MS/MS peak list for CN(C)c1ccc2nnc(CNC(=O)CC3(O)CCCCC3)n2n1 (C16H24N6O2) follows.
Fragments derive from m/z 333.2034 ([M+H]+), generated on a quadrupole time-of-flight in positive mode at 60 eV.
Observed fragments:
dominant (over 30%): m/z 93.045, 164.093, 176.094
intermediate (5 to 30%): m/z 78.034, 79.029, 82.065, 95.086, 105.058, 121.051
minor (up to 5%): m/z 67.054, 81.070, 193.119
